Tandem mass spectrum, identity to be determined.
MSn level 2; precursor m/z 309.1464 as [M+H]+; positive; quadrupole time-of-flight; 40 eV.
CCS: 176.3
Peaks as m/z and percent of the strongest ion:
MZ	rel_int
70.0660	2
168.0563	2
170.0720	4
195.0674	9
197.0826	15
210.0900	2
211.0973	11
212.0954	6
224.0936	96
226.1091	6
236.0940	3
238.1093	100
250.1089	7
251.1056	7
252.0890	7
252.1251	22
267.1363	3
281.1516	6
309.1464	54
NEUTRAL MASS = 308.1386
PRECURSOR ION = C16H17N6O+
FRAGMENTS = 252.1251 C14H14N5+; 238.1093 C13H12N5+; 224.0936 C12H10N5+; 197.0826 C11H9N4+; 195.0674 C11H7N4+
FORMULA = C16H16N6O
RDBE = 12
GROUPS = lactam, aniline nitrogen, benzene ring, piperazine, imidazole, pyrimidine
SMILES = CN1CCN(c2ncnc3c2ncn3-c2ccccc2)CC1=O
